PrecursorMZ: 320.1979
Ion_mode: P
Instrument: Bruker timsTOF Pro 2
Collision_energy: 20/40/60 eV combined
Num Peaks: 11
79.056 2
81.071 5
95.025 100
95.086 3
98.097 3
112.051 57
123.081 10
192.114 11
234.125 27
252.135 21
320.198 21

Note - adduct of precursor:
[M+H]+
State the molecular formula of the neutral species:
C17H25N3O3
What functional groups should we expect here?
carboxylic acid, amide, pyrazole
Annotation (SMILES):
O=C(O)CC1(NC(=O)c2ccnn2C2CCCC2)CCCCC1
Proposed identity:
2-[1-(1-cyclopentyl-1H-pyrazole-5-amido)cyclohexyl]acetic acid
